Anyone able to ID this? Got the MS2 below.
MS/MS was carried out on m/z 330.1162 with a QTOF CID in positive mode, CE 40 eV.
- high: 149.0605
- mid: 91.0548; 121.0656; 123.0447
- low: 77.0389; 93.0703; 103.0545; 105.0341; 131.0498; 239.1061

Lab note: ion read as [M+H]+, so M = 330.1162 - 1.0073 = 329.1089 Da.
Of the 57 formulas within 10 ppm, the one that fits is C18H19NO3S (+1.1 ppm, RDBE 10).
Fragment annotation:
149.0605 C9H9O2+, loss of C9H11NOS
123.0447 C7H7O2+, loss of C11H13NOS
121.0656 C8H9O+, loss of C10H11NO2S
91.0548 C7H7+, loss of C11H13NO3S; benzyl/tropylium
77.0389 C6H5+, loss of C12H15NO3S; phenyl
Each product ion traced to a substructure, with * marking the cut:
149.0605 *Cc1ccc2c(c1)OCCO2
91.0548 *Cc1ccccc1
77.0389 *c1ccccc1
The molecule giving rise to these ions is O=C(CSCc1ccccc1)NCc1ccc2c(c1)OCCO2 (C18H19NO3S).
